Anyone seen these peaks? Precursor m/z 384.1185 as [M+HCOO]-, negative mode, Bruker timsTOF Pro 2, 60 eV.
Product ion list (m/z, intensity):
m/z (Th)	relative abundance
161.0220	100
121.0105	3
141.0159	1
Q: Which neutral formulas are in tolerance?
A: C16H16F3N3O2 (+2.5 ppm), C15H27Cl2NOS (+3.7 ppm), C13H23ClFN3O2S (+5.7 ppm), C21H16F3N (-9.4 ppm); 64 CHNOPSFCl formulas within 10 ppm
Q: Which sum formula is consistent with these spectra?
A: C16H16F3N3O2
Q: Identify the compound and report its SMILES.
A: O=C(NCCOc1ccccc1C(F)(F)F)NCc1ccncc1
